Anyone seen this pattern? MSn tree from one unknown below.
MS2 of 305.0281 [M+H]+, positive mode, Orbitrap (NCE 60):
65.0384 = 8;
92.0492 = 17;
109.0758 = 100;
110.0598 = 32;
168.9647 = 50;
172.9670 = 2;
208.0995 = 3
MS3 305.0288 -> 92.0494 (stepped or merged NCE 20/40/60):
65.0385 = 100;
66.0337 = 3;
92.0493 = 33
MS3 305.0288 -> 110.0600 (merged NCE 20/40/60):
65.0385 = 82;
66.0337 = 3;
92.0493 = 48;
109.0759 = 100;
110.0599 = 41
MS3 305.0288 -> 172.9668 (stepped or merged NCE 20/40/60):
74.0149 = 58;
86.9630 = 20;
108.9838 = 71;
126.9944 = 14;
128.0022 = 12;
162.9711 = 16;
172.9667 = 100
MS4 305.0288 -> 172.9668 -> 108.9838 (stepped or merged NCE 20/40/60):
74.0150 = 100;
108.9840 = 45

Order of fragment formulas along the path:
C14H14BrN2O+ -(C8H8BrNO)-> C6H6N+
Q: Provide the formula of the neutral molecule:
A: C14H13BrN2O
Q: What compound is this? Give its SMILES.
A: Cc1cccc(NC(=O)Cc2ccc(Br)cc2)n1
